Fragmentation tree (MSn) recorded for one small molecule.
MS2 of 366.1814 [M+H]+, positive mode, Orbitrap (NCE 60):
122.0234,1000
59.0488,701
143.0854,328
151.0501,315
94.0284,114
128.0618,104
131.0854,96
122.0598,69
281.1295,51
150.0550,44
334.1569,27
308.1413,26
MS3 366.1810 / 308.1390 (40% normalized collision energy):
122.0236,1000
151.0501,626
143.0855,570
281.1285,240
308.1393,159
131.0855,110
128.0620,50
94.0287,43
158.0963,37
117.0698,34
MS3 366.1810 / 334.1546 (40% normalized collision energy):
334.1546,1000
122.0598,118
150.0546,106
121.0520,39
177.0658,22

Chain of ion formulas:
C21H24N3O3+, minus C3H6O gives C18H18N3O2+
C21H24N3O3+, minus CH4O gives C20H20N3O2+
Candidate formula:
C21H23N3O3
SMILES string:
COCCOc1cc(C(=O)N2CCC(C#N)(c3ccccc3)CC2)ccn1
Proper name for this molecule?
1-[2-(2-methoxyethoxy)pyridine-4-carbonyl]-4-phenylpiperidine-4-carbonitrile
